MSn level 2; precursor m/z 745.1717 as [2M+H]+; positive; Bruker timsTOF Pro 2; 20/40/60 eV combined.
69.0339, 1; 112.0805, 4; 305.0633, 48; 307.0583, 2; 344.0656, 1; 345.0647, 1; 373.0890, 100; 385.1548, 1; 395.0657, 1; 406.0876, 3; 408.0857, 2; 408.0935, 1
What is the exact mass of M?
372.0814
Which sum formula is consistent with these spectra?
C15H20N2O5S2
Number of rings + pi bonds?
7
Top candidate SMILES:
Cc1ccc(S(C)(=O)=O)cc1S(=O)(=O)N1CCN(C(=O)C2CC2)C1
Which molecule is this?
1-cyclopropanecarbonyl-3-(5-methanesulfonyl-2-methylbenzenesulfonyl)imidazolidine
